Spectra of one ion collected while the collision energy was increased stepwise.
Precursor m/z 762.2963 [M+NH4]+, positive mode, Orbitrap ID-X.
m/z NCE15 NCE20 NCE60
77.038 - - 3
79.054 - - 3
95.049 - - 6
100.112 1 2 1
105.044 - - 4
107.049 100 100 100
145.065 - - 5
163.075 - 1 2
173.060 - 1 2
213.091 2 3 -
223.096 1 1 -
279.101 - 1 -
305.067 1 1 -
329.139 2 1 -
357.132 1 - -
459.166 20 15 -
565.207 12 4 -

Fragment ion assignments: 565.207 C31H33O10+; 459.166 C24H27O9+; 107.049 C7H7O+
From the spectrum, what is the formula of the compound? C37H44O16
Molecule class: Carbohydrates and carbohydrate conjugates
Annotation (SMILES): CC(=O)OC(C)C(O)(Cc1ccc(O)cc1)C(=O)OC(C)C(O)(Cc1ccc(O)cc1)C(=O)OCc1ccc(OC2OC(CO)C(O)C(O)C2O)cc1
